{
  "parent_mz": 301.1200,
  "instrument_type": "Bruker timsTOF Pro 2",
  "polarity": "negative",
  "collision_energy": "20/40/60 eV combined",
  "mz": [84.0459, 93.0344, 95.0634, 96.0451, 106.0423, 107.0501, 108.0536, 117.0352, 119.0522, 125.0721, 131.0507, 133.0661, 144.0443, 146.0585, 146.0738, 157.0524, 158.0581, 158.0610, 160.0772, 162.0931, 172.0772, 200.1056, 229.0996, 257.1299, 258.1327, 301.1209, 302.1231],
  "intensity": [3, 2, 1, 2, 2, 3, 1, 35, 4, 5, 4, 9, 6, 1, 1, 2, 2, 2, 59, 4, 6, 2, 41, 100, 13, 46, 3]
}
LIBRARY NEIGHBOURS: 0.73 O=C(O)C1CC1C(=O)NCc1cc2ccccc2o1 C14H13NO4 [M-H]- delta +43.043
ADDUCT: [M-H]-
NEUTRAL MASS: 302.1267
CANDIDATE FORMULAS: C9H15F5N6 (-1.9 ppm), C16H18N2O4 (+2.1 ppm), C12H22F3O3P (+4.7 ppm), C11H19ClN6O2 (+4.9 ppm); 41 CHNOPSFCl formulas within 10 ppm
FORMULA: C16H18N2O4
PRECURSOR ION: C16H17N2O4-
FRAGMENTS: 257.1299 C15H17N2O2-, 229.0996 C13H13N2O2-, 172.0772 C11H10NO-, 160.0772 C10H10NO-, 144.0443 C9H6NO-, 133.0661 C9H9O-, 125.0721 C6H9N2O-, 117.0352 C8H5O-
SMILES: N1C(C(=O)O)CCC1C(=O)N(C)Cc1cc2ccccc2o1
